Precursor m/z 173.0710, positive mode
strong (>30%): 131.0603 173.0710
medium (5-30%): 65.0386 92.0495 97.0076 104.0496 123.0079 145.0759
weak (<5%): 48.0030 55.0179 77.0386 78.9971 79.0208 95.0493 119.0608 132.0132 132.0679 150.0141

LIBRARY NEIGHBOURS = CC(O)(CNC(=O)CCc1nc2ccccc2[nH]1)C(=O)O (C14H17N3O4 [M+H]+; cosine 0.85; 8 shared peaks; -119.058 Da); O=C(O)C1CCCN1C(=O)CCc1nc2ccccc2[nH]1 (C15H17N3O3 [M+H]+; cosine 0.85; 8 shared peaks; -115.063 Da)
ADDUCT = [M+H-H2O]+
NEUTRAL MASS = 190.0742
CANDIDATE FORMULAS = C10H10N2O2 (+0.3 ppm), C5H11ClN6 (+4.8 ppm)
FORMULA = C10H10N2O2
FRAGMENTS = 145.0759 C9H9N2+, 132.0679 C8H8N2+, 131.0603 C8H7N2+
CLASS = Organoheterocyclic compounds / Benzimidazoles
SMILES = O=C(O)CCc1nc2ccccc2[nH]1
NAME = Procodazole
INSTRUMENT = Orbitrap ID-X
COLLISION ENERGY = NCE 20/45/60 merged
